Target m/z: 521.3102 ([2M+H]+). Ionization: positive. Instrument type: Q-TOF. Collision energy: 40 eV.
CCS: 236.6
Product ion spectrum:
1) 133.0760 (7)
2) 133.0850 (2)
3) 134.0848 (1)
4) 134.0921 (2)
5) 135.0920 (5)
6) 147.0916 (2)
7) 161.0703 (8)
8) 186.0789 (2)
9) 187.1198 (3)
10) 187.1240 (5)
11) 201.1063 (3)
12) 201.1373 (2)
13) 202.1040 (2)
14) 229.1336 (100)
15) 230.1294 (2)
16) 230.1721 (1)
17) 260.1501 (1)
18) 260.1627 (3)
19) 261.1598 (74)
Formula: C15H20N2O2
Precursor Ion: C30H41N4O4+
Smiles: COC1(CC(=O)Nc2ccc3c(c2)CCN3)CCC1
Name: N-(2,3-dihydro-1H-indol-5-yl)-2-(1-methoxycyclobutyl)acetamide
